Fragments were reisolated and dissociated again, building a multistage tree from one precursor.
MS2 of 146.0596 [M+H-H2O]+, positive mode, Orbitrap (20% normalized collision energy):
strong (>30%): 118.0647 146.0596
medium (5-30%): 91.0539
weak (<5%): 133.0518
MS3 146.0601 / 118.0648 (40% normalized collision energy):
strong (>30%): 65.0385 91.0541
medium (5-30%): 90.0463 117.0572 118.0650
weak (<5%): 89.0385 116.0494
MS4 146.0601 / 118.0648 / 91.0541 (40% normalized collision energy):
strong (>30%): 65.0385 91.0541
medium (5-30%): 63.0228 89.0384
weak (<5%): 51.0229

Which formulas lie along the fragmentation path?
C9H8NO+, minus CO gives C8H8N+, minus CHN gives C7H7+
Which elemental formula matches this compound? C9H9NO2. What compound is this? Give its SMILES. O=C(O)c1cccc2c1NCC2.
